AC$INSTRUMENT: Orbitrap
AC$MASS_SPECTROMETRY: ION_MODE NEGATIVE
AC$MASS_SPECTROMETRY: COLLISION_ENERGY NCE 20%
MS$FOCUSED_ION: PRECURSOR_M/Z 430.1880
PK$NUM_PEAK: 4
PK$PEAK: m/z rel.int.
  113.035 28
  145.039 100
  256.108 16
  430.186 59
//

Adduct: [M-H]-
Formula: C24H25N5O3
Precursor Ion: C24H24N5O3-
Fragments: 256.108 C14H14N3O2-
Smiles: CC(NC(=O)C(C)n1cnc2ccccc2c1=O)C(=O)NCCc1c[nH]c2ccccc12
